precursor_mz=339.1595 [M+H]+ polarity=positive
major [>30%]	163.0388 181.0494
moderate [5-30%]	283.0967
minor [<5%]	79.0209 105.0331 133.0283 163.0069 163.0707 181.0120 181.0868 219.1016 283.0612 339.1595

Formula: C21H22O4
Fragments: 283.0967 C17H15O4+, 219.1016 C13H15O3+, 163.0388 C9H7O3+
Smiles: CC(C)=CCc1c(OC)ccc(C(=O)C=Cc2ccc(O)cc2)c1O
Name: 4-Hydroxyderricin
Reported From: Angelica keiskei, Angelica archangelica
Instrument: Orbitrap ID-X
Collision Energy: 30% (normalized)
